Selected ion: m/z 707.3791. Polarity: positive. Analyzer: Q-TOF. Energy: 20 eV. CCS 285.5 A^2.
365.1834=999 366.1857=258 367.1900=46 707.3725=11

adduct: [2M+Na]+
formula: C20H26N2O3
